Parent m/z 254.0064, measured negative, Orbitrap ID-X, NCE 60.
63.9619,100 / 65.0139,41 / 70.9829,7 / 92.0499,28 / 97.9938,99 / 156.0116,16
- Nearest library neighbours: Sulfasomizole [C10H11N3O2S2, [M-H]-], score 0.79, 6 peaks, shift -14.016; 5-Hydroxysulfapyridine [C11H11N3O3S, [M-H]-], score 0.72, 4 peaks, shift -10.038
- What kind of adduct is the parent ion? [M-H]-
- Neutral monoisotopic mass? 255.0136
- Formula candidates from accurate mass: C9H9N3O2S2 (+0.2 ppm), C8H9Cl2F2N3 (-1.9 ppm), C14H3F2NO2 (+1.9 ppm), C7H11FNO4PS (+2.5 ppm), C6H7F2N3O4S (+4.5 ppm); 14 CHNOPSFCl formulas within 5 ppm
- Give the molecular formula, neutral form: C9H9N3O2S2
- Can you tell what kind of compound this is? Benzenoids > Benzene and substituted derivatives > Benzenesulfonamides
- Inferred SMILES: Nc1ccc(S(=O)(=O)Nc2nccs2)cc1
- Name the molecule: sulfathiazole
